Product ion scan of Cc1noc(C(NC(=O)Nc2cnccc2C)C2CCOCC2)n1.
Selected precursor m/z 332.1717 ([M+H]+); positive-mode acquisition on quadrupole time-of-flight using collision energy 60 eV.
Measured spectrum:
Dominant (30-100%) at m/z 107.061 135.056.
Intermediate (5-30%) at m/z 80.050 109.077.
Minor (0-5%) at m/z 92.050.
CCS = 186.7
